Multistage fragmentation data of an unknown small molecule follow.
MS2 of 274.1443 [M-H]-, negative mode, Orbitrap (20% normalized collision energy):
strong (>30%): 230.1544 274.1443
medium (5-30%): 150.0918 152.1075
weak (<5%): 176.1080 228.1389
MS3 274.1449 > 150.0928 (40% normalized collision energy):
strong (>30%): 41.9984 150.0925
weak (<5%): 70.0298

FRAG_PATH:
C16H20NO3- -(C7H8O2)-> C9H12NO-
{"formula": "C16H21NO3", "smiles": "O=C(O)C1CC=CC(NC(=O)C2CC3C=CC2CC3)C1", "name": "(1RS,5SR)-5-[(1RS&,2RS&,4RS&)-bicyclo[2.2.2]oct-5-ene-2-amido]cyclohex-3-ene-1-carboxylic acid"}
